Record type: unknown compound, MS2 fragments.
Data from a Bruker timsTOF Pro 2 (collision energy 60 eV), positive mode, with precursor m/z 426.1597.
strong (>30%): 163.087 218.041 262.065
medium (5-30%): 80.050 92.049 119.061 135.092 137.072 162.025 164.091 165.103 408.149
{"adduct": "[M+H]+", "formula": "C21H23N5O3S", "smiles": "O=C(Nc1ccc2nc(N3CCOCC3)sc2c1)c1cc(N2CCOCC2)ccn1"}
